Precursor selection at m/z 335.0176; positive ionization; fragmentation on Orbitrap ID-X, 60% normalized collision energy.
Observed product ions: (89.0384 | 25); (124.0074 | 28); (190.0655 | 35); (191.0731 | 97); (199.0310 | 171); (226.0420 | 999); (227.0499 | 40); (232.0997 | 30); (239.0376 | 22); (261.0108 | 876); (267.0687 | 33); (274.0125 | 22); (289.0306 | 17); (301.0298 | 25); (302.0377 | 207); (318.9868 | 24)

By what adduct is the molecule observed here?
[M+H]+
Deduce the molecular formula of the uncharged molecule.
C16H12Cl2N2S
Structure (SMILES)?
CN1C(=S)CN=C(c2ccccc2Cl)c2cc(Cl)ccc21
